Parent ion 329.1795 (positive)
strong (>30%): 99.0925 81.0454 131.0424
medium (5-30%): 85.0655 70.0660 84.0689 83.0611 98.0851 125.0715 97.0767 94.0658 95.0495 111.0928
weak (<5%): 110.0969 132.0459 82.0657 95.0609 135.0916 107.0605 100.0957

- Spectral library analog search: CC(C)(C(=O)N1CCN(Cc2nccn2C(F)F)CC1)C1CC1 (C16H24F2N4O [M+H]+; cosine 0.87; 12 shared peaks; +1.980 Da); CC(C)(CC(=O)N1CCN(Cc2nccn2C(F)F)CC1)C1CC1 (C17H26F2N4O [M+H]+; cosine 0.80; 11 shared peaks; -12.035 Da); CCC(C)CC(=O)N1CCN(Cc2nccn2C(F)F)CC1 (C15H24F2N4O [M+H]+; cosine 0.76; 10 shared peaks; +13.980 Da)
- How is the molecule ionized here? [M+H]+
- Formula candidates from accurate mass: C14H27ClF2N2O2 (-2.1 ppm), C15H22F2N4O2 (+3.5 ppm), C14H26F2O6 (+7.6 ppm), C20H22F2N2 (-8.8 ppm); 35 CHNOPSFCl formulas within 10 ppm
- Which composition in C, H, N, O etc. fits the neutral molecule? C15H22F2N4O2
- What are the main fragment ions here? 131.0424 C5H5F2N2+; 99.0925 C5H11N2+; 85.0655 C5H9O+
- Elucidated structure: CC(O)(C(=O)N1CCN(Cc2nccn2C(F)F)CC1)C1CC1
- Common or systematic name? 2-cyclopropyl-1-(4-{[1-(difluoromethyl)-1H-imidazol-2-yl]methyl}piperazin-1-yl)-2-hydroxypropan-1-one
- MS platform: Bruker timsTOF Pro 2
- Collision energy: 60 eV
- CCS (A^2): 176.7
